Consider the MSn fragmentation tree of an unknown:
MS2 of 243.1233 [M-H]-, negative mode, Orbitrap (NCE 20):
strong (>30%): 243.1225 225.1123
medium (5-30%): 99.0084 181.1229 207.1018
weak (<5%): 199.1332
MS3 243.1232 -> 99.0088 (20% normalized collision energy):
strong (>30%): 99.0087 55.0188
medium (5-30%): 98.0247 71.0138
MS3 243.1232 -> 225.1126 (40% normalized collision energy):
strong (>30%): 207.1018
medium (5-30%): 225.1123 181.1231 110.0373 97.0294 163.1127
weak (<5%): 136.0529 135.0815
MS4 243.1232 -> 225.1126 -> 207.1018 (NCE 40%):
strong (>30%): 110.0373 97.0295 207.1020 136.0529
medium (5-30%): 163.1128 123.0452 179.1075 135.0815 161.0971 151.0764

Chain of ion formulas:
C12H19O5- -(C8H16O2)-> C4H3O3-
C12H19O5- -(H2O)-> C12H17O4- -(H2O)-> C12H15O3-
- Which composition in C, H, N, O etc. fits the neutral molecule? C12H20O5
- Based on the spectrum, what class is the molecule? Keto acids and derivatives / Medium-chain keto acids and derivatives
- Identify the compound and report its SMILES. O=C(O)CCCCCCCC(=O)CCC(=O)O
- Annotated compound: 4-Oxododecanedioic acid
- Which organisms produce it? Fusarium fujikuroi
